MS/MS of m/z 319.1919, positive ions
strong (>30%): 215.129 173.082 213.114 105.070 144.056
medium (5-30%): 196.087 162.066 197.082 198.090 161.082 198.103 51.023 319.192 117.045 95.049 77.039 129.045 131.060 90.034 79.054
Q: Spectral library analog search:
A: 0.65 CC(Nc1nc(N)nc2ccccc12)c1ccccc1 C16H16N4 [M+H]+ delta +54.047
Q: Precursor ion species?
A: [M+H]+
Q: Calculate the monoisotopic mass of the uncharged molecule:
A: 318.1844
Q: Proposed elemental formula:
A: C20H22N4
Q: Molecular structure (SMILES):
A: CC(Nc1nc(N2CCCC2)nc2ccccc12)c1ccccc1
Q: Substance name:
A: importazole
Q: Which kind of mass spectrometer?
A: Orbitrap ID-X, MSn scans merged into one pseudo-MS2
Q: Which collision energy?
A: NCE 20/40/45/60 merged
